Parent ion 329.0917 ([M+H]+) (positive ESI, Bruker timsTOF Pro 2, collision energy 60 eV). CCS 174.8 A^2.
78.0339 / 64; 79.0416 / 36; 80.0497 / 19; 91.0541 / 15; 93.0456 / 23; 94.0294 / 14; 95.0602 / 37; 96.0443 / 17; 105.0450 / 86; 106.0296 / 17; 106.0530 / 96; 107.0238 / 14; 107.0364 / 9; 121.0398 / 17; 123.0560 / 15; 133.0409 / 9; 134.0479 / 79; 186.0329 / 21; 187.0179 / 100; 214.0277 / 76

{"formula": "C12H16N4O5S", "fragments": "214.0277 C7H8N3O3S+", "smiles": "CCC(CO)NS(=O)(=O)c1cnc2c(c1)c(=O)[nH]c(=O)n2C", "name": "N-[(2R)-1-hydroxybutan-2-yl]-1-methyl-2,4-dioxo-1H,2H,3H,4H-pyrido[2,3-d]pyrimidine-6-sulfonamide"}
